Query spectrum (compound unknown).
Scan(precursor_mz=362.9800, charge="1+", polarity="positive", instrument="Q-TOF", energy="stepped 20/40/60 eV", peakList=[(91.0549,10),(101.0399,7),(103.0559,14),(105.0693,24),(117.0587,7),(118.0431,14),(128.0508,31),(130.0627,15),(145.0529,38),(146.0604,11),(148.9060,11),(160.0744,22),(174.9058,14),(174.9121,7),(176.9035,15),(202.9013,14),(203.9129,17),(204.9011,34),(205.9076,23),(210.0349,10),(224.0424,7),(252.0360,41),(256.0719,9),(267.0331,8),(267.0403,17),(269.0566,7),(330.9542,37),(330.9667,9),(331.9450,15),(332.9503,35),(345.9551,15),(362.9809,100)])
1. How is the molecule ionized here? [M+H]+
2. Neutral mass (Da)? 361.9725
3. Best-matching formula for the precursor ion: C15H12BrN2O2S+
4. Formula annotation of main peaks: 330.9542 C14H8BrN2OS+; 252.0360 C14H8N2OS+; 105.0693 C8H9+
5. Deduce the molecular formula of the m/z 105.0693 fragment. C8H9+
6. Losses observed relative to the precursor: CH4O (methanol) to 330.9542
7. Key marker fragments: 91.0549 = benzyl/tropylium
8. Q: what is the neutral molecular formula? C15H11BrN2O2S
9. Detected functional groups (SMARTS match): methoxy, benzene ring, thiophene, pyrimidine, aryl bromide
10. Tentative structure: COc1ccccc1C=Cc1nc2sc(Br)cc2c(=O)[nH]1
